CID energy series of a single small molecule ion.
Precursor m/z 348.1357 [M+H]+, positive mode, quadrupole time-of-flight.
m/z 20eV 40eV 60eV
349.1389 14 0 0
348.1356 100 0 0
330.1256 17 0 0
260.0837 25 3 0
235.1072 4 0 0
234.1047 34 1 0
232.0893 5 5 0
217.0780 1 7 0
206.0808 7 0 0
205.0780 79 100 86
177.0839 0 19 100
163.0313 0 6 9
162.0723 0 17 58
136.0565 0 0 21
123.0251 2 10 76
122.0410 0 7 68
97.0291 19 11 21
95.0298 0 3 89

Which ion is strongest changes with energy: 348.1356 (C17H19FN3O4+) at the low end, 177.0839 (C10H10FN2+) at the high end.
Question: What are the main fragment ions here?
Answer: 330.1256 C17H17FN3O3+; 260.0837 C13H11FN3O2+; 234.1047 C12H13FN3O+; 205.0780 C11H10FN2O+; 177.0839 C10H10FN2+; 95.0298 C6H4F+
Question: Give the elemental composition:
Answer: C17H18FN3O4
Question: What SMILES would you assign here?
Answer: CC1(c2nnc(-c3cccc(F)c3)o2)CN(C(=O)C2(O)CCOC2)C1
